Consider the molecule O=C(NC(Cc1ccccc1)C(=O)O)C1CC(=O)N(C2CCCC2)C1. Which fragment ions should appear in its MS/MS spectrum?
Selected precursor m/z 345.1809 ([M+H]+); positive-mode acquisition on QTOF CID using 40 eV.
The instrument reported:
231.1130 0.144; 202.0873 0.321; 198.1137 0.041; 184.0762 0.066; 174.0926 0.107; 132.0816 0.058; 130.0512 0.044; 120.0816 1.000; 112.0401 0.045; 103.0544 0.071; 98.0974 0.245; 84.0452 0.176
Ion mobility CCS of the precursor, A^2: 184.3
